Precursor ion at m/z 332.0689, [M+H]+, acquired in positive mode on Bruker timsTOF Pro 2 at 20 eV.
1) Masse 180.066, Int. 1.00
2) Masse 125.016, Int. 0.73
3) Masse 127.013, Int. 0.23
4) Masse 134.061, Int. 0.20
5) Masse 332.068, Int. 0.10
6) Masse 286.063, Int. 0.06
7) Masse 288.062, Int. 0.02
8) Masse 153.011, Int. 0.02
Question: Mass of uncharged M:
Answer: 331.0611
Question: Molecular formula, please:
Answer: C17H14ClNO4
Question: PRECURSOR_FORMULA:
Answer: C17H15ClNO4+
Question: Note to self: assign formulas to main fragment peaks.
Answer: 286.063 C16H13ClNO2+; 180.066 C9H10NO3+; 134.061 C8H8NO+; 125.016 C7H6Cl+
Question: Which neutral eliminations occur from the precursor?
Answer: CH2O2 (formic acid (or H2O + CO)) to 286.063
Question: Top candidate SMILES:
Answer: O=C(O)C1CN(C(=O)Cc2ccccc2Cl)c2ccccc2O1
